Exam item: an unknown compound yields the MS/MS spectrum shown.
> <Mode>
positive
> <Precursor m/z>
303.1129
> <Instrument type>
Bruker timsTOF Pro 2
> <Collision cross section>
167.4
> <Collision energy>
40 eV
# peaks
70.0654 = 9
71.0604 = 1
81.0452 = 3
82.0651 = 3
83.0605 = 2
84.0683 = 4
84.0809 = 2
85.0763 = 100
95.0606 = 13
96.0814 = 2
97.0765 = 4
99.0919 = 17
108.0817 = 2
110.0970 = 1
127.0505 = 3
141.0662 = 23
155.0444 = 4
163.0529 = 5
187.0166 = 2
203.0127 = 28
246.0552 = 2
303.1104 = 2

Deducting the [M+H]+ adduct from the precursor gives 303.1129 - 1.0073 = 302.1056 Da.
Formula: C11H18N4O4S, +2.5 ppm, RDBE 5 (one of 51 candidates at 10 ppm).
How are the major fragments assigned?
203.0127 C6H7N2O4S+, loss of C5H12N2
141.0662 C6H9N2O2+, loss of C5H10N2O2S
99.0919 C5H11N2+, loss of C6H8N2O4S
95.0606 C5H7N2+, loss of C6H12N2O4S
85.0763 C4H9N2+, loss of C7H10N2O4S
Fragment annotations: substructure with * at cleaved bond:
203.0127 *S(=O)(=O)c1cn(C)c(=O)n(C)c1=O
141.0662 *c1cn(C)c(=O)n(C)c1=O
99.0919 *N1CCNCC1C
85.0763 *C1CNCCN1*
So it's CC1CNCCN1S(=O)(=O)c1cn(C)c(=O)n(C)c1=O, which fits C11H18N4O4S.
